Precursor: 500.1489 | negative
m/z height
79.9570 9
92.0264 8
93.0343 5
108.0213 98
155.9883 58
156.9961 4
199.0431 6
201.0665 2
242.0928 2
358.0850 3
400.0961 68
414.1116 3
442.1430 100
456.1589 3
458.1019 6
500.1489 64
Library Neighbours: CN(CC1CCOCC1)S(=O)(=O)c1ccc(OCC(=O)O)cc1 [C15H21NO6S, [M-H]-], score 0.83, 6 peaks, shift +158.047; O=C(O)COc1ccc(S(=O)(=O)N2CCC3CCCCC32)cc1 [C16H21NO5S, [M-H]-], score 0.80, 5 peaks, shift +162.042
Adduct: [M-H]-
Formula: C24H27N3O7S
Fragments: 458.1019 C21H20N3O7S-, 442.1430 C22H24N3O5S-, 414.1116 C20H20N3O5S-, 400.0961 C19H18N3O5S-, 199.0431 C9H11O3S-, 156.9961 C6H5O3S-, 93.0343 C6H5O-, 79.9570 O3S-
Neutral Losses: C3H6 (propene) to 458.1019
Smiles: CC(C)Oc1ccc(S(=O)(=O)N2CCN(c3ccc(-c4ncco4)c(OCC(=O)O)c3)CC2)cc1
Name: Asapiprant
Instrument: Orbitrap ID-X
Collision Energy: stepped or merged NCE 20/30/60
